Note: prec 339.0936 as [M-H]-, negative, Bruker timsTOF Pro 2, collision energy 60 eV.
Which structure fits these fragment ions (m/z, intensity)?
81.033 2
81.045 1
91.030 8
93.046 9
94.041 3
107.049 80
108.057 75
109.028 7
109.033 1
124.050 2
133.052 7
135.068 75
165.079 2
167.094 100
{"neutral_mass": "340.1005", "precursor_ion": "C14H16FN4O3S-", "fragments": "167.094 C7H11N4O-, 135.068 C6H7N4-, 108.057 C5H6N3-, 93.046 C5H5N2-, 91.030 C5H3N2-", "formula": "C14H17FN4O3S", "groups": "methoxy, sulfonamide, benzene ring, pyrrolidine, aryl fluoride", "smiles": "n1nc(C2CN(S(=O)(=O)Cc3ccc(F)cc3)CC2OC)c[nH]1"}
